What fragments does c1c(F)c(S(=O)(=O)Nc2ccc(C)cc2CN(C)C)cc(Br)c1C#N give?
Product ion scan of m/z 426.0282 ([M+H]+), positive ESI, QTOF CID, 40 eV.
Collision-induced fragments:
# +++, over 30%
149.1077	237.0824	297.0024
# ++, 5 to 30%
121.0891	218.0840	223.0671	300.9782	301.9862	317.0099
# +, up to 5%
119.0738	120.0823	164.1325	221.0680
Ion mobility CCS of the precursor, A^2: 187.4
